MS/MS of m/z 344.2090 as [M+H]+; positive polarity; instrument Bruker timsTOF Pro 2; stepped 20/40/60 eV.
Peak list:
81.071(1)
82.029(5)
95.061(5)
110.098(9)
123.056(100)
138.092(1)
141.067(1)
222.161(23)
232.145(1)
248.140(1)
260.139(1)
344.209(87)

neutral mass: 343.2008
precursor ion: C18H26N5O2+
fragments: 222.161 C12H20N3O+; 123.056 C6H7N2O+; 110.098 C7H12N+; 95.061 C5H7N2+; 82.029 C4H4NO+
formula: C18H25N5O2
rdbe: 9
groups: amide; pyrrolidine; imidazole
smiles: Cc1nc(C(=O)N2CC3CCCC3(c3nc(C(C)C)no3)C2)c(C)[nH]1
